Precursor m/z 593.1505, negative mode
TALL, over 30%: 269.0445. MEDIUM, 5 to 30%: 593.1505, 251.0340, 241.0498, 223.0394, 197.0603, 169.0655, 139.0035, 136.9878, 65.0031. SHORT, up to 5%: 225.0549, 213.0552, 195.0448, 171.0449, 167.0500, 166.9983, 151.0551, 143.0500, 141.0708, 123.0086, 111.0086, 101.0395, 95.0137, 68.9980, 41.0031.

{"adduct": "[M-H]-", "candidate_formulas": "C27H30O15 (-1.2 ppm), C25H20F6N8O3 (+2.6 ppm), C15H32F5N8O5PS2 (-2.9 ppm); 450 CHNOPSFCl formulas within 5 ppm", "formula": "C27H30O15", "smiles": "O=c1cc(-c2ccccc2)oc2cc(OC3OC(COC4OC(CO)C(O)C(O)C4O)C(O)C(O)C3O)c(O)c(O)c12", "name": "Oroxin B", "instrument": "Orbitrap ID-X, MSn scans merged into one pseudo-MS2", "collision_energy": "merged NCE 15/20/40/60"}
